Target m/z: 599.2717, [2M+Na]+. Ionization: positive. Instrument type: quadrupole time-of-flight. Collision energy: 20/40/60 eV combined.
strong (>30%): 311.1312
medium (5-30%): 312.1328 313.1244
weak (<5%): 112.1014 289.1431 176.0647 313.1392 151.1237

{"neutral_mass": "288.1409", "formula": "C15H20N4S", "smiles": "CC1CC(CN)CN1c1nnc(Cc2ccccc2)s1"}
